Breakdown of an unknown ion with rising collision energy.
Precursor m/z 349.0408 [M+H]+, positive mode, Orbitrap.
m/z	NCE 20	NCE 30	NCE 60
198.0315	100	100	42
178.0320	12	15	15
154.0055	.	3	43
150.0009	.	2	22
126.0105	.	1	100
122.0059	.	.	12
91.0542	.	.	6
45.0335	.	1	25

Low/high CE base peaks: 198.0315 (C9H9ClNO2+) / 126.0105 (C6H5ClN+).
Fragments: 198.0315 C9H9ClNO2+, 178.0320 C9H8NOS+, 154.0055 C7H5ClNO+, 150.0009 C7H4NOS+, 126.0105 C6H5ClN+, 122.0059 C6H4NS+, 45.0335 C2H5O+
Formula: C16H13ClN2O3S
Smiles: O=C(Nc1ccc(Cl)cc1)OCCSc1nc2ccccc2o1
